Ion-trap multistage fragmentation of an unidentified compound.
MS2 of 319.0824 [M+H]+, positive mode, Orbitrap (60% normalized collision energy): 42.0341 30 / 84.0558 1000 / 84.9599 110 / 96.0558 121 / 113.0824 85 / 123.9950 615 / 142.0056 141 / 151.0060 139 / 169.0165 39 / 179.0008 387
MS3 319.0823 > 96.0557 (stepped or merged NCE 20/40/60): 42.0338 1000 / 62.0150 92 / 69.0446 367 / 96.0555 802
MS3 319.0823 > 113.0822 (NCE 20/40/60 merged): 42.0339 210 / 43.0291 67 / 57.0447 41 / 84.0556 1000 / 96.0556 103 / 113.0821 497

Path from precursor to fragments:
C12H12ClN8O+ -(C8H6ClN5O)-> C4H6N3+
C12H12ClN8O+ -(C8H3ClN4O)-> C4H9N4+
Question: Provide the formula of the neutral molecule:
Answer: C12H11ClN8O
Question: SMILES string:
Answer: Cn1cnnc1CNC(=O)c1ccc(-n2cnnn2)cc1Cl
